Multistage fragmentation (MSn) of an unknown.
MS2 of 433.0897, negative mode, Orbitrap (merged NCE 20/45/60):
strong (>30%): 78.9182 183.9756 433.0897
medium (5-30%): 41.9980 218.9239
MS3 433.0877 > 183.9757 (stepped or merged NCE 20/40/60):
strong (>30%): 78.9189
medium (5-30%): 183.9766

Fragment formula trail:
C19H22BrN4O3- -(C12H15N3O3)-> C7H7BrN-
1. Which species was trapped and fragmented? [M-H]-
2. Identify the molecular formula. C19H23BrN4O3
3. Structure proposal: c1(OC)nn(C)cc1C(=O)N1CCC(C(=O)Nc2ccc(Br)c(C)c2)CC1
4. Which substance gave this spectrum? N-(4-bromo-3-methylphenyl)-1-(3-methoxy-1-methyl-1H-pyrazole-4-carbonyl)piperidine-4-carboxamide
